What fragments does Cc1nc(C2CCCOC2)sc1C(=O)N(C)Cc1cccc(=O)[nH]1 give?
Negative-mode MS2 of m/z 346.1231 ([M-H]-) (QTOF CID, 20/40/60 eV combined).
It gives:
"n","m/z","Intensität"
"1","70.997","5"
"2","94.030","11"
"3","108.046","12"
"4","137.072","4"
"5","163.052","6"
"6","177.027","2"
"7","182.064","4"
"8","201.067","7"
"9","202.075","9"
"10","220.031","4"
"11","235.055","52"
"12","316.112","4"
"13","331.100","9"
"14","346.124","100"
CCS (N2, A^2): 186.8
